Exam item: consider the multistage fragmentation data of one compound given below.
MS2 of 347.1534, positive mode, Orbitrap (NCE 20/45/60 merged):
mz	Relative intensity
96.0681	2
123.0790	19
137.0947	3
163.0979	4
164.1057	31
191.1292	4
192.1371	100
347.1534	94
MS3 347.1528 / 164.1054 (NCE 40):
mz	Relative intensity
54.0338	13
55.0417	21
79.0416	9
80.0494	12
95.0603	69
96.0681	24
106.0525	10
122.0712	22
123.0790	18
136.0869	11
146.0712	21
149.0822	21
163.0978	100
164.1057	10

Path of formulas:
C17H23N4O2S+, minus C9H11O2S gives C8H12N4+
ADDUCT: [M+H]+
FORMULA: C17H22N4O2S
SMILES: Cc1ccc(S(=O)(=O)Nc2c(C)nc(N3CCCC3)nc2C)cc1
